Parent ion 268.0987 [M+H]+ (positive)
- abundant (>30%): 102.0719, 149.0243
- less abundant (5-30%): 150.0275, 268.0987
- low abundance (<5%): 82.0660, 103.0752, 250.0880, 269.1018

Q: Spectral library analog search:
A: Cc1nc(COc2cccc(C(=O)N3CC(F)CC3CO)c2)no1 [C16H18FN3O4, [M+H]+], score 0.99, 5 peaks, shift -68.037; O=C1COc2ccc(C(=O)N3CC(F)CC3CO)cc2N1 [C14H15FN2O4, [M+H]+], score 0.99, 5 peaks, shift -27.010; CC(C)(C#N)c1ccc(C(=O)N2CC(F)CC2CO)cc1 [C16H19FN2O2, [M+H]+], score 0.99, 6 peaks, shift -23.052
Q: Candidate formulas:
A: C14H10FN5 (-2.2 ppm), C13H14FNO4 (+2.8 ppm), C11H19F2NS2 (-4.8 ppm); 20 CHNOPSFCl formulas within 10 ppm
Q: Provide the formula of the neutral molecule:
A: C13H14FNO4
Q: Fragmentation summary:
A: 102.0719 C5H9FN+
Q: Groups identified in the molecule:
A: amide, alcohol, benzene ring, pyrrolidine
Q: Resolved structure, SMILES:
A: O=C(c1cccc2c1OCO2)N1CC(F)CC1CO
Q: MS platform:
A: Bruker timsTOF Pro 2
Q: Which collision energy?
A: 20 eV
Q: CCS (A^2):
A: 155.9
